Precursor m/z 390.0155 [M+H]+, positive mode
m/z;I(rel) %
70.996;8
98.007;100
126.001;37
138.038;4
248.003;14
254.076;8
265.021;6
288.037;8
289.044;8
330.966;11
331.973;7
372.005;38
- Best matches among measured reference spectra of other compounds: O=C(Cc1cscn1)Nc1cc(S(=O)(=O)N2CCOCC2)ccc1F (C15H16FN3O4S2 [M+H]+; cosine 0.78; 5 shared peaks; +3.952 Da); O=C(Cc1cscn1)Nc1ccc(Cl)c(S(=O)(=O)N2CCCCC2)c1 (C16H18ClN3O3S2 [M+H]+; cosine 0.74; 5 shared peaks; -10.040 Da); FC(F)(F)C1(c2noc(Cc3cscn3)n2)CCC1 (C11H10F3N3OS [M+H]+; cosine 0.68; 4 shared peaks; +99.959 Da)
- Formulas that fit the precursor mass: C13H5F2N9S2 (+1.2 ppm), C12H13Cl2F3N3O2P (+2.0 ppm), C14H13ClFN3O3S2 (+2.9 ppm), C13H8ClF3N5O2P (+6.7 ppm), C10F5N9O3 (+9.8 ppm); 196 CHNOPSFCl formulas within 10 ppm
- what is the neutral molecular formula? C14H13ClFN3O3S2
- Report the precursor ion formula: C14H14ClFN3O3S2+
- Fragment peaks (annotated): 372.005 C14H12ClFN3O2S2+, 331.973 C11H8ClFN3O2S2+, 265.021 C9H11ClFN2O2S+, 126.001 C5H4NOS+
- Precursor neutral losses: H2O (water) to 372.005
- Molecular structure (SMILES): c1(S(=O)(=O)NC2CC2)cc(NC(=O)Cc2cscn2)c(F)cc1Cl
- Instrument: Bruker timsTOF Pro 2
- Collision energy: 40 eV
- CCS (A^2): 189.2
